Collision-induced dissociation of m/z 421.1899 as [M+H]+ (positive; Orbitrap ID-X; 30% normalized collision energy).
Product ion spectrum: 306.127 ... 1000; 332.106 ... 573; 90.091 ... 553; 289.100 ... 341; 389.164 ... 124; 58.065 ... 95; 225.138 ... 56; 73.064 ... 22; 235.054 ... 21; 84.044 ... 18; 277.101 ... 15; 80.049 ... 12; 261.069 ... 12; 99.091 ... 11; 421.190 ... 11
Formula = C20H28N4O4S
Groups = methoxy, sulfonamide, urea, benzene ring, piperidine
Smiles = COCCCNC(=O)NC1CCN(C2=NS(=O)(=O)C(c3ccccc3)=C2C)CC1
Name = 1-(3-METHOXYPROPYL)-3-[1-(4-METHYL-1,1-DIOXIDO-5-PHENYL-3-ISOTHIAZOLYL)-4-PIPERIDINYL]UREA
